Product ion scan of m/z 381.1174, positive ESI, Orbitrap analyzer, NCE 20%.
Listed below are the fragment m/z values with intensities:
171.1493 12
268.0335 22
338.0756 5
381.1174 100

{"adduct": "[M+H]+", "formula": "C18H25BrN2O2", "fragments": "338.0756 C16H21BrNO2+, 268.0335 C12H15BrNO+, 171.1493 C9H19N2O+", "smiles": "O=C(CCc1ccccc1Br)N1CCCN(C2CCOC2)CC1", "name": "3-(2-bromophenyl)-1-[4-(oxolan-3-yl)-1,4-diazepan-1-yl]propan-1-one"}
